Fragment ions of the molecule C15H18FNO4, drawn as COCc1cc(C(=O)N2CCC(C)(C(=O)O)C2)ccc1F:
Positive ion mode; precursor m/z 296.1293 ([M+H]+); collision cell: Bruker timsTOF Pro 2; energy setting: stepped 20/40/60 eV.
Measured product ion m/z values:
81.0138/4
107.0294/57 [C7H4F+]
109.0451/12 [C7H6F+]
137.0401/19 [C8H6FO+]
139.0555/6 [C8H8FO+]
167.0508/100 [C9H8FO2+]
250.1245/5 [C14H17FNO2+]
296.1303/20 [C15H19FNO4+]
